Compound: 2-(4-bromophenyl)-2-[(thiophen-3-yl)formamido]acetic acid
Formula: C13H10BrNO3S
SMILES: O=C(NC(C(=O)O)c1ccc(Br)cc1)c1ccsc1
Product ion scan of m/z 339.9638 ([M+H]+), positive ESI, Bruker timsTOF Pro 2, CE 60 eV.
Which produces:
82.9970/19,106.0429/5 = C7H6O+,110.9898/100 = C5H3OS+,115.0562/6,134.0361/2 = C8H6O2+,141.0700/4,159.0428/6
Collision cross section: 167.4
